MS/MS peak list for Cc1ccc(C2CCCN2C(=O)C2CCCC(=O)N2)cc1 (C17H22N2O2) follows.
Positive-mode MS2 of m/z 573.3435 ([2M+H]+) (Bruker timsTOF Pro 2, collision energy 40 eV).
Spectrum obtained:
+, up to 5% | 143.0810 [C6H11N2O2+]
++, 5 to 30% | 98.0601 [C5H8NO+] 145.1026 [C11H13+]
+++, over 30% | 162.1281 [C11H16N+] 287.1755 [C17H23N2O2+]
Ion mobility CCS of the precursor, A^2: 232.3
